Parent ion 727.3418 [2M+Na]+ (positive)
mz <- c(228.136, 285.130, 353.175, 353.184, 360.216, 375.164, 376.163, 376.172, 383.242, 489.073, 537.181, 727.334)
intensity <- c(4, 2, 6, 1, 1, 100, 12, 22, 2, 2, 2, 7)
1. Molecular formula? C17H20N8O
2. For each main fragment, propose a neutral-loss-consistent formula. 375.164 C17H20N8NaO+
3. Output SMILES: Cc1nnc2ccc(NC3CC(=O)N(C4CC4)C3c3ccnn3C)nn12
4. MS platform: Bruker timsTOF Pro 2
5. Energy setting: stepped 20/40/60 eV
6. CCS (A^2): 274.5
